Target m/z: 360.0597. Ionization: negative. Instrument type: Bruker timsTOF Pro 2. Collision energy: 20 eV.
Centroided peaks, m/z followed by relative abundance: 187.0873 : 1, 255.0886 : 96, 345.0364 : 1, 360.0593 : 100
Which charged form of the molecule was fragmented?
[M-H]-
Formula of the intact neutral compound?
C15H15N5O2S2
Structure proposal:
CSc1nnc(NC(=O)c2cc(-c3cc(C)cc(C)c3O)n[nH]2)s1
